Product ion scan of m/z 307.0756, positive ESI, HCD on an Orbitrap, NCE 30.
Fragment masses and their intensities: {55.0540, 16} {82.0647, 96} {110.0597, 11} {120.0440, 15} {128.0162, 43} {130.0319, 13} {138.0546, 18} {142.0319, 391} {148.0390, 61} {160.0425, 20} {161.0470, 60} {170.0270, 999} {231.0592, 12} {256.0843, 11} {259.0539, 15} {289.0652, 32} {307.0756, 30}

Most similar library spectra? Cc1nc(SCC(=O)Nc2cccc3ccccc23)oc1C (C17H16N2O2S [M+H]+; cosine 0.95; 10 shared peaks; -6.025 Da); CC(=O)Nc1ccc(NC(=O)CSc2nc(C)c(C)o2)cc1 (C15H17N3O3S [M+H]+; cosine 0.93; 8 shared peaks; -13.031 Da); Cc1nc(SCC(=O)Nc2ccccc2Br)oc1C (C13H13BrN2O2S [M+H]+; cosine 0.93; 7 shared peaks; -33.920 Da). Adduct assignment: [M+H]+. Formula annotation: C14H14N2O4S. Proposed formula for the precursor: C14H15N2O4S+. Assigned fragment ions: 170.0270 C7H8NO2S+; 148.0390 C8H6NO2+; 142.0319 C6H8NOS+. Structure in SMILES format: Cc1nc(SCC(=O)Nc2ccc3c(c2)OCO3)oc1C.
